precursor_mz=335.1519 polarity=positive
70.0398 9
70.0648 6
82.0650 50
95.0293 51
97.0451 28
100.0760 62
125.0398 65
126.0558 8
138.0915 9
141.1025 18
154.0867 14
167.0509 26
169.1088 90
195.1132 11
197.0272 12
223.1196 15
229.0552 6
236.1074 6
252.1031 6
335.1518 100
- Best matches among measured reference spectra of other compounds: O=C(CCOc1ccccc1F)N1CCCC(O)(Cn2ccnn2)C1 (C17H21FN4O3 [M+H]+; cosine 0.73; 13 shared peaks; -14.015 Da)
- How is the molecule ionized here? [M+H]+
- Which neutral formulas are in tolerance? C16H19FN4O3 (+1.5 ppm), C14H21F3N4S (+2.2 ppm), C19H18N4O2 (+4.9 ppm); 54 CHNOPSFCl formulas within 10 ppm
- What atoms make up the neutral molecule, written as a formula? C16H19FN4O3
- What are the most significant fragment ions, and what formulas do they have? 169.1088 C7H13N4O+; 125.0398 C7H6FO+; 100.0760 C5H10NO+; 95.0293 C6H4F+; 82.0650 C5H8N+
- Which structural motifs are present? amide, alcohol, benzene ring, pyrrolidine, aryl fluoride
- SMILES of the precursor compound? O=C(CCOc1ccc(F)cc1)N1CCC(O)(Cn2ccnn2)C1
- MS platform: Bruker timsTOF Pro 2
- CE: 20/40/60 eV combined
- Collision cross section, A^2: 177.3
